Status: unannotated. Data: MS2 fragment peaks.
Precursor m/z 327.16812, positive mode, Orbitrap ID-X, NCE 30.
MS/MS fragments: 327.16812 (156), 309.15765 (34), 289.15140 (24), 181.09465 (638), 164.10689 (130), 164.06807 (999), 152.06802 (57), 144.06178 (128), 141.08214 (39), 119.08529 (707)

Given [M+H]+, one obtains M = 327.16812 - 1.0073 = 326.1608 Da.
Filtering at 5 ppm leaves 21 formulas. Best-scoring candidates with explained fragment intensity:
C17H21F3N2O +0.8 ppm, 99%
C15H18N8O +1.5 ppm, 94%
C12H19FN8O2 -2.0 ppm, 94%
C14H22F4N2O2 -2.8 ppm, 69%
Annotation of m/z 144.06178 as C7H8F2N+ requires C17H21F3N2O; C15H18N8O cannot supply it.
Assigned: C17H21F3N2O; ppm error +0.8; rings + double bonds 7.
The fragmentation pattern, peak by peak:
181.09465 C7H12F3N2+, loss of C10H10O
164.10689 C10H14NO+, loss of C7H8F3N
164.06807 C7H9F3N+, loss of C10H13NO
144.06178 C7H8F2N+, loss of C10H14FNO
119.08529 C9H11+, loss of C8H11F3N2O
Assign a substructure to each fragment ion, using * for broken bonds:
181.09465 *NCC12CNCC1(C(F)(F)F)C2
164.10689 *NC(=O)Cc1cccc(CC)c1
164.06807 *CC12CNCC1(C(F)(F)F)C2
119.08529 *Cc1cccc(CC)c1
Answer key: rac-2-(3-ethylphenyl)-N-{[(1R,5S)-5-(trifluoromethyl)-3-azabicyclo[3.1.0]hexan-1-yl]methyl}acetamide (C17H21F3N2O); SMILES CCc1cccc(CC(=O)NCC23CNCC2(C(F)(F)F)C3)c1
